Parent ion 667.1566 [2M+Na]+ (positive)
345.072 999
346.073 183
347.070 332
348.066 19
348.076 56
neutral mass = 322.0833
formula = C14H15ClN4O3
fragments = 345.072 C14H15ClN4NaO3+
instrument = Bruker timsTOF Pro 2
collision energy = stepped 20/40/60 eV
ccs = 239.3
